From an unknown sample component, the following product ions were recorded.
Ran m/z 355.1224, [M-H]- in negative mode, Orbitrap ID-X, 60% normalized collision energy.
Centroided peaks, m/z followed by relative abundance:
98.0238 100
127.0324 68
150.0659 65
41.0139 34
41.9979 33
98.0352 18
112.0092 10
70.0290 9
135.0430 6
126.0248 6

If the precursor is [M-H]-, then M = 355.1224 + 1.0073 = 356.1297 Da.
Mass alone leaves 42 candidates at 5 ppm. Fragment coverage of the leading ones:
C10H19ClF2N8O2 +2.6 ppm, 100%
C18H20N4O2S -2.9 ppm, 100%
C9H19F2N8O3P +3.1 ppm, 100%
C11H25N4O5PS +3.8 ppm, 100%
Coverage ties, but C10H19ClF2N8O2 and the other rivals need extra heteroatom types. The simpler C18H20N4O2S is right (-2.9 ppm; RDBE 11).
Proposed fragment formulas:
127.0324 C5H7N2S-, loss of C13H12N2O2
126.0248 C5H6N2S-, loss of C13H13N2O2
112.0092 C4H4N2S-, loss of C14H15N2O2
98.0238 C4H4NO2-, loss of C14H15N3S
70.0290 C3H4NO-, loss of C15H15N3OS
41.9979 CNO-, loss of C17H19N3OS; cyanate
Verdict: CC(=O)NC(Cc1c[nH]c2ccccc12)C(=O)Nc1nc(C)c(C)s1 (formula C18H20N4O2S).
